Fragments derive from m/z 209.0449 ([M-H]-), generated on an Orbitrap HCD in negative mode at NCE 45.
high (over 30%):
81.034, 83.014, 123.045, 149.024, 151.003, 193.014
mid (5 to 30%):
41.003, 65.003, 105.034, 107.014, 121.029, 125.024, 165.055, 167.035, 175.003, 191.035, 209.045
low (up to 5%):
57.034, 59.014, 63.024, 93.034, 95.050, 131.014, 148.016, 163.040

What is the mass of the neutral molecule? 210.0528. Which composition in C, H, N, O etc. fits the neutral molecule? C10H10O5. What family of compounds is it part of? Organic oxygen compounds > Organooxygen compounds > Carbonyl compounds. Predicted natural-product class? Polyketides; Phloroglucinols; Acyl phloroglucinols. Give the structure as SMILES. CC(=O)c1c(O)cc(O)c(C(C)=O)c1O. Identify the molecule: 2,4-Diacetylphloroglucinol. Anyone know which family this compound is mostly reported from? Pseudomonadaceae.
